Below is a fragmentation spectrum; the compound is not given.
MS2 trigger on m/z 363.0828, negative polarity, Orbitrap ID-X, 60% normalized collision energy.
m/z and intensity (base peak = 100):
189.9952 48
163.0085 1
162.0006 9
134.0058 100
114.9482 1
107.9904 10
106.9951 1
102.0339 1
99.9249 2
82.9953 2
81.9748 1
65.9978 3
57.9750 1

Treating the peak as [M-H]- leaves a neutral of 363.0828 + 1.0073 = 364.0901 Da.
Accurate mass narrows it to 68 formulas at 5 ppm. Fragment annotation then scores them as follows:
C10H17FN8O2S2 +0.2 ppm, 98%
C14H18F2N2O5S -1.0 ppm, 98%
C17H20N2O3S2 -4.0 ppm, 98%
Fragment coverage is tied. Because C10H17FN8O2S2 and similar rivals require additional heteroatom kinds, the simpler C17H20N2O3S2 is chosen (-4.0 ppm; RDBE 9).
Peak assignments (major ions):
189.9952 C9H4NO2S-, loss of C8H15NOS
162.0006 C8H4NOS-, loss of C9H15NO2S
134.0058 C7H4NS-, loss of C10H15NO3S
Cleavage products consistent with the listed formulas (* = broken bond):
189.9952 *Nc1scc(-c2ccco2)c1C(*)=O
162.0006 *Nc1scc(-c2ccco2)c1*
Correct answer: c1ccc(-c2csc(NC(=S)NC3CCCC3)c2C(=O)OCC)o1 with formula C17H20N2O3S2
